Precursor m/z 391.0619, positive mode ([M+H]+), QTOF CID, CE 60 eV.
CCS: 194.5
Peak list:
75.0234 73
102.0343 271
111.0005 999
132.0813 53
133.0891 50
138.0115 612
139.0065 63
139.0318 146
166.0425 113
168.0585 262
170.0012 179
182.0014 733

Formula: C19H16Cl2N2O3
Smiles: c1(Cl)ccc2c(c1)CCN(C(=O)CCn1c(=O)oc3cc(Cl)ccc31)C2
